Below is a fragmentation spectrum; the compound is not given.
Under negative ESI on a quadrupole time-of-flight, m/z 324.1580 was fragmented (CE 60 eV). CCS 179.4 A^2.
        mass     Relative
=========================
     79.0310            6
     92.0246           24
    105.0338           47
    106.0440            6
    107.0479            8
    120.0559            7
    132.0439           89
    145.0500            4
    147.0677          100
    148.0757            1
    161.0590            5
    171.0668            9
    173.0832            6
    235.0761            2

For [M-H]- the neutral molecule weighs 324.1580 + 1.0073 = 325.1653.
Formula: C16H19N7O, +0.5 ppm, RDBE 11 (one of 30 candidates at 10 ppm).
Consistent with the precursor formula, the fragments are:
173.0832 C9H9N4-, loss of C7H9N3O
171.0668 C9H7N4-, loss of C7H11N3O
147.0677 C7H7N4-, loss of C9H11N3O
145.0500 C7H5N4-, loss of C9H13N3O
132.0439 C8H6NO-, loss of C8H12N6
120.0559 C6H6N3-, loss of C10H12N4O
79.0310 C4H3N2-, loss of C12H15N5O
Conclusion: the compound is Cc1cc2c(NC3CC(=O)N(C)C3c3ccnn3C)nccn2n1, formula C16H19N7O.
